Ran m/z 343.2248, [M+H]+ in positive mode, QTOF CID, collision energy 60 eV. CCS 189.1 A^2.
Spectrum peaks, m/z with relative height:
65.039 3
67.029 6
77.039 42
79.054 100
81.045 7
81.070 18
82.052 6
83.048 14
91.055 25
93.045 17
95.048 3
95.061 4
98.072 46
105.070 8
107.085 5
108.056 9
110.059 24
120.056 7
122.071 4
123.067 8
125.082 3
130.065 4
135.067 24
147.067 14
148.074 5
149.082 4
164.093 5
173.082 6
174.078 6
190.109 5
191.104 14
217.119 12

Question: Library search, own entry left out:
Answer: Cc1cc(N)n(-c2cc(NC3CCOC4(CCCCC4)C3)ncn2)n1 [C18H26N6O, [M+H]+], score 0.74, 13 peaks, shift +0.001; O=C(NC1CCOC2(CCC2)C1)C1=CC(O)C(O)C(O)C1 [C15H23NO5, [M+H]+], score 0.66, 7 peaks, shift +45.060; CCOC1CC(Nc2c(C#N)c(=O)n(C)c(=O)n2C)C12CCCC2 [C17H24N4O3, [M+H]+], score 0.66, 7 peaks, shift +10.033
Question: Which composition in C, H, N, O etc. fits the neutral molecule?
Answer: C18H26N6O
Question: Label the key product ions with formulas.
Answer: 98.072 C4H8N3+; 79.054 C6H7+; 77.039 C6H5+
Question: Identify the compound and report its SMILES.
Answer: CCOC1CC(Nc2cc(-n3nc(C)cc3N)ncn2)C12CCCC2
Question: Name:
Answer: 6-(5-amino-3-methyl-1H-pyrazol-1-yl)-N-{3-ethoxyspiro[3.4]octan-1-yl}pyrimidin-4-amine
